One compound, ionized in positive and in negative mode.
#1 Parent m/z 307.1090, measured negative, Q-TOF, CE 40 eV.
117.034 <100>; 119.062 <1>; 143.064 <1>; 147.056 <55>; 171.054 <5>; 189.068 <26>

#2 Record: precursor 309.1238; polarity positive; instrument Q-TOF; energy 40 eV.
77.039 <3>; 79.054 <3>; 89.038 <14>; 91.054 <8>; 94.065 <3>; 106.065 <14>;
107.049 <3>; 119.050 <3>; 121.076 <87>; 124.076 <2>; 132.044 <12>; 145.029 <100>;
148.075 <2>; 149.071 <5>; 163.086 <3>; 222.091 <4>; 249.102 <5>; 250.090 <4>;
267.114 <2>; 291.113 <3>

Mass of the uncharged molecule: 308.1163 from 307.1090 as [M-H]-; 308.1165 from 309.1238 as [M+H]+.
Formula	C18H16N2O3
Fragments	from the [M+H]+ precursor, 145.029 C9H5O2+, 132.044 C8H6NO+, 121.076 C7H9N2+, 106.065 C7H8N+, 89.038 C7H5+
Smiles	CC(=O)Nc1ccc(NC(=O)c2cc3ccccc3o2)cc1C
Name	N-(4-acetamido-3-methylphenyl)-1-benzofuran-2-carboxamide
